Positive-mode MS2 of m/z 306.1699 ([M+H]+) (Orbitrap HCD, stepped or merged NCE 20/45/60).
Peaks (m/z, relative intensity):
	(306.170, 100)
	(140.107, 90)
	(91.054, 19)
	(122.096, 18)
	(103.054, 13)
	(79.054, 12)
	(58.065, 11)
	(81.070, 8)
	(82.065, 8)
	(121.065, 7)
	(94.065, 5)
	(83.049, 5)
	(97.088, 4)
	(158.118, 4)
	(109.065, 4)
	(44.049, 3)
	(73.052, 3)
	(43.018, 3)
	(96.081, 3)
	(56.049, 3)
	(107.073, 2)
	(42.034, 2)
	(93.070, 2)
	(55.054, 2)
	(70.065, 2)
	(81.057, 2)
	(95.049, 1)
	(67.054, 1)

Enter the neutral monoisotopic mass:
305.1627
Precursor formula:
C17H24NO4+
Formula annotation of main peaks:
140.107 C8H14NO+, 122.096 C8H12N+, 91.054 C7H7+
m/z 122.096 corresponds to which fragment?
C8H12N+
Loss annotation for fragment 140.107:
C9H10O3
Which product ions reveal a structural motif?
91.054 = benzyl/tropylium
Composition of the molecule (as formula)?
C17H23NO4
Number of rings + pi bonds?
7
Any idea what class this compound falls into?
Alkaloids and derivatives > Tropane alkaloids
Which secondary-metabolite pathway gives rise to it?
Alkaloids / Ornithine alkaloids
Present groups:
ester, alcohol, tertiary amine, benzene ring, piperidine, pyrrolidine
SMILES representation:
CN1C2CC(OC(=O)C(CO)c3ccccc3)CC1C(O)C2
Substance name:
anisodamine
Natural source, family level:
Solanaceae
